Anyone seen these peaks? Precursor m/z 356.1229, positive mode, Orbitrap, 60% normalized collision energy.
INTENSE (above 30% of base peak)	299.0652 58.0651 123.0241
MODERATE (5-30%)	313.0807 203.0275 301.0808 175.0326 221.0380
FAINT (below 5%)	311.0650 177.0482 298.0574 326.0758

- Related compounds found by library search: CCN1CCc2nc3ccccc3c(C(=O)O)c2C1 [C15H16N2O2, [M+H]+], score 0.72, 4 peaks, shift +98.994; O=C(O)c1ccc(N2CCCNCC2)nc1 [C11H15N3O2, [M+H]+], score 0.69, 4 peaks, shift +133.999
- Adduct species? [M+H]+
- Formula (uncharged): C19H18FN3OS
- Peak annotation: 313.0807 C17H14FN2OS+; 311.0650 C17H12FN2OS+; 301.0808 C16H14FN2OS+; 299.0652 C16H12FN2OS+; 203.0275 C10H7N2OS+; 175.0326 C9H7N2S+; 123.0241 C7H4FO+; 58.0651 C3H8N+
- Losses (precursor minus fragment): C2H7N (dimethylamine or ethylamine) to 311.0650
- How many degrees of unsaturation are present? 12
- Structural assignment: CCN1CCc2nc3sc(C(=O)c4ccc(F)cc4)c(N)c3cc2C1
